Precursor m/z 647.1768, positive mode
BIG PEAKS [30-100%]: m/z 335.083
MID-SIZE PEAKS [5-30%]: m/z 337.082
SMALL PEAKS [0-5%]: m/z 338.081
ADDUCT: [2M+Na]+
FORMULA: C17H16N2O2S
INSTRUMENT: Bruker timsTOF Pro 2
COLLISION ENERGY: stepped 20/40/60 eV
CCS: 236.1
